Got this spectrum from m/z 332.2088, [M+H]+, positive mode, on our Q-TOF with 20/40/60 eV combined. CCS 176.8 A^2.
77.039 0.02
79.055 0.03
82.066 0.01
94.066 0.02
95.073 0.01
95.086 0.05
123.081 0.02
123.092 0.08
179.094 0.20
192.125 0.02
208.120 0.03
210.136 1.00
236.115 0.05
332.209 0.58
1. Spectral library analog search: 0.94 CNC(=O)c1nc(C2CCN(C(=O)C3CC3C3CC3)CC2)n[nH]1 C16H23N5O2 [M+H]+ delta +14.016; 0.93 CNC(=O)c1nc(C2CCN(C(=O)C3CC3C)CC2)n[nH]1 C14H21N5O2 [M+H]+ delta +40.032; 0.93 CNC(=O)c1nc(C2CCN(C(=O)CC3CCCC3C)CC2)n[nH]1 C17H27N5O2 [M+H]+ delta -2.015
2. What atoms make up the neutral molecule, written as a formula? C17H25N5O2
3. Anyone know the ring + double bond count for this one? 8
4. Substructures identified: amide; piperidine
5. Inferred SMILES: CNC(=O)c1nc(C2CCN(C(=O)C3CC3C3CCC3)CC2)n[nH]1
